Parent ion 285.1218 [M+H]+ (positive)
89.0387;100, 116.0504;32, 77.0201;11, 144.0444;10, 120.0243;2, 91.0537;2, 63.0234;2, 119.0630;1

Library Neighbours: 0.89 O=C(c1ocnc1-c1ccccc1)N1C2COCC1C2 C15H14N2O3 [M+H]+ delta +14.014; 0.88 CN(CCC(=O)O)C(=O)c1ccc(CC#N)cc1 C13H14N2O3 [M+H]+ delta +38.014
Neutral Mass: 284.1136
Formula: C14H15F3N2O
Precursor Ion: C14H16F3N2O+
Smiles: CCN(CCC(F)(F)F)C(=O)c1cc2ccccc2[nH]1
Instrument: Bruker timsTOF Pro 2
Collision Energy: 60 eV
Ccs: 159.7
